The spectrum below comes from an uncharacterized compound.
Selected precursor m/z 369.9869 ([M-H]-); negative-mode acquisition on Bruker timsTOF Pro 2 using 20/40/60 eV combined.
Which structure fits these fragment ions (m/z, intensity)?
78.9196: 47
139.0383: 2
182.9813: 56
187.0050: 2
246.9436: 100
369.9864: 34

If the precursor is [M-H]-, then M = 369.9869 + 1.0073 = 370.9942 Da.
Elemental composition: C13H14BrN3O3S, +0.7 ppm, RDBE 8.
Main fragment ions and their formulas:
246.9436 C8H8BrO2S-, loss of C5H5N3O
182.9813 C8H8Br-, loss of C5H5N3O3S
78.9196 Br-, loss of C13H13N3O3S; bromide
Pieces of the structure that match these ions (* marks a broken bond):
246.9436 *S(=O)(=O)Cc1ccc(Br)cc1C
182.9813 *Cc1ccc(Br)cc1C
Answer: C13H14BrN3O3S, C=CCn1c(S(=O)(=O)Cc2ccc(Br)cc2C)n[nH]c1=O
